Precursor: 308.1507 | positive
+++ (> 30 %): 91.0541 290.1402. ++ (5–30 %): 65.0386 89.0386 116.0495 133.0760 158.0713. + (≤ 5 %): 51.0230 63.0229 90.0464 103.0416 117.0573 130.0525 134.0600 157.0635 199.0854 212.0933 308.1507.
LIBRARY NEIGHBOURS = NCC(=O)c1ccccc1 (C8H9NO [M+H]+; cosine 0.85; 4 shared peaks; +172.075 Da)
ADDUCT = [M+H]+
NEUTRAL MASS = 307.1433
FORMULA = C17H17N5O
FRAGMENTS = 290.1402 C17H16N5+; 158.0713 C9H8N3+; 91.0541 C7H7+; 89.0386 C7H5+
NAME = Ogerin
SMILES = Nc1nc(NCc2ccccc2)nc(-c2ccccc2CO)n1
INSTRUMENT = Orbitrap ID-X, MSn scans merged into one pseudo-MS2
COLLISION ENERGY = merged NCE 20/30/40/60
